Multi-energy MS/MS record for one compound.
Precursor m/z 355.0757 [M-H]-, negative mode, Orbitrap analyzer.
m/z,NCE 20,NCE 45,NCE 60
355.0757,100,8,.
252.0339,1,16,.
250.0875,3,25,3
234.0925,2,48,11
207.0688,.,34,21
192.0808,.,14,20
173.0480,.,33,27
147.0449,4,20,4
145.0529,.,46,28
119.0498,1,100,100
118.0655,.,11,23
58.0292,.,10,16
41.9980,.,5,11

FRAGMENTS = 234.0925 C16H12NO-; 192.0808 C14H10N-; 145.0529 C9H7NO-; 118.0655 C8H8N-; 58.0292 C2H4NO-; 41.9980 CNO-
FORMULA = C18H16N2O4S
SMILES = CC(=O)NS(=O)(=O)c1ccc(-c2c(-c3ccccc3)noc2C)cc1
